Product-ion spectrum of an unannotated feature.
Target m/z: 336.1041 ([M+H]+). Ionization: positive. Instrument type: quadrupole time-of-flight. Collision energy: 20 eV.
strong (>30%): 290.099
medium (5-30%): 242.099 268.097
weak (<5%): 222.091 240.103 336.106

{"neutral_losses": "CH2O2 (formic acid (or H2O + CO)) to 290.099", "formula": "C17H15F2NO4", "groups": "carboxylic acid, amide, benzene ring", "smiles": "O=C(O)Cc1cccc(NC(=O)Cc2cccc(OC(F)F)c2)c1", "name": "2-(3-{2-[3-(difluoromethoxy)phenyl]acetamido}phenyl)acetic acid"}
